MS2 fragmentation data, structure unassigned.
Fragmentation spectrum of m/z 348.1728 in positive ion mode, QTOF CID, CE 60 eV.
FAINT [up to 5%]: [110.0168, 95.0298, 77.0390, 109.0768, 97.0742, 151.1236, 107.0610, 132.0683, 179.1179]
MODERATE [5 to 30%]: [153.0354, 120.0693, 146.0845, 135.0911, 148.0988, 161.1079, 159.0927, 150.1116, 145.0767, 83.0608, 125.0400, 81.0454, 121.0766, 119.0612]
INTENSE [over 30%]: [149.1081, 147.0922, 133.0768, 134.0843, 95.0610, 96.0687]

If [M+H]+ is correct, the neutral compound is 348.1728 - 1.0073 = 347.1655 Da.
Filtering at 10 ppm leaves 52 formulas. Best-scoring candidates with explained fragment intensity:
C15H23F2N3O4 -0.4 ppm, 100%
C11H22FN9OS +0.9 ppm, 100%
C18H22FN3O3 +2.9 ppm, 100%
C11H19F2N9O2 +7.3 ppm, 100%
Fragment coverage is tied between C18H22FN3O3 and C15H23F2N3O4; the assignment is C18H22FN3O3 (+2.9 ppm, RDBE 9).
Diagnostic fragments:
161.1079 C10H13N2+, loss of C8H10FNO3
153.0354 C8H6FO2+, loss of C10H17N3O
147.0922 C9H11N2+, loss of C9H12FNO3
134.0843 C8H10N2+, loss of C10H13FNO3
96.0687 C5H8N2+, loss of C13H15FNO3
Compound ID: 2-fluoro-3-methoxy-N-[(1-methyl-1H-imidazol-2-yl)(oxan-4-yl)methyl]benzamide; molecular formula C18H22FN3O3; SMILES C1CC(C(NC(=O)c2cccc(OC)c2F)c2nccn2C)CCO1
